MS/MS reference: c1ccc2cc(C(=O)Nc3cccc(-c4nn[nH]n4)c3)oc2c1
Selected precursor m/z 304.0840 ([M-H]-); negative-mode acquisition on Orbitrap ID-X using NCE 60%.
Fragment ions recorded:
> 30 %: 41.9981 [CNO-] 117.0341 [C8H5O-] 142.0292 [C9H4NO-]
5–30 %: 93.0340 95.0245 102.0343 [C7H4N-] 103.0422 [C7H5N-] 114.0344 [C8H4N-] 144.0448 [C9H6NO-] 204.0570 205.0649 218.0604 [C15H8NO-] 220.0753
≤ 5 %: 118.0289 [C7H4NO-] 190.0656 [C14H8N-] 246.0549
